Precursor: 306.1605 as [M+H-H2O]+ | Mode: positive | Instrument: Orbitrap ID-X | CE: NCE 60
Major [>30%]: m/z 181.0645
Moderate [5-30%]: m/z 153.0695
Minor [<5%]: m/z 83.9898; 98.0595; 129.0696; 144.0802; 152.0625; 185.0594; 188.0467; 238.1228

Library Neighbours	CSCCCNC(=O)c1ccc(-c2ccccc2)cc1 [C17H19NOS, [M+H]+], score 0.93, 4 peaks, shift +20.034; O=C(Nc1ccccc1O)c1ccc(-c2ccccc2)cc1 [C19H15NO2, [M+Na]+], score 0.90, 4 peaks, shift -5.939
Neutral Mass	323.1634
Candidate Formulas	C12H21N9S (-0.8 ppm), C19H21N3O2 (+1.3 ppm), C14H24F3N3S (-1.6 ppm), C13H27Cl2N5 (-1.7 ppm); 15 CHNOPSFCl formulas within 5 ppm
Formula	C19H21N3O2
Smiles	CC(C)C(NC(=O)c1ccccc1)C(=O)NN=Cc1ccccc1
